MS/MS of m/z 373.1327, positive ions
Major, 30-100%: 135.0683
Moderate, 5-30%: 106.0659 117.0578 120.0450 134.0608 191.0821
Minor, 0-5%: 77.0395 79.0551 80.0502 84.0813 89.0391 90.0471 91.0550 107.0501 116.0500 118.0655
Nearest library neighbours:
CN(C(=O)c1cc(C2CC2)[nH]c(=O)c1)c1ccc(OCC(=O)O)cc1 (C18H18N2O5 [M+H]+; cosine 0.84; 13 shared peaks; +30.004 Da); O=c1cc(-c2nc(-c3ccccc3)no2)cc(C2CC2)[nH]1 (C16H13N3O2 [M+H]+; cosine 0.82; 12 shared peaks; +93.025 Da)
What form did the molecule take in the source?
[M+H]+
Formulas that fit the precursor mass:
C20H21ClN2O3 (+3.6 ppm), C17H22ClF5O (-6.7 ppm), C15H23F3O5S (+9.7 ppm); 112 CHNOPSFCl formulas within 10 ppm
Formula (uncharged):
C20H21ClN2O3
Which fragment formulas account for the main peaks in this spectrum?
191.0821 C10H11N2O2+; 134.0608 C8H8NO+; 106.0659 C7H8N+
Detected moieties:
amide, benzene ring, pyridine, piperidine, aryl chloride
Any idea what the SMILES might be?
O=C(c1cc(C2CC2)[nH]c(=O)c1)N1CCC(Oc2ccccc2Cl)CC1
Instrument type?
Bruker timsTOF Pro 2
Which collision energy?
60 eV
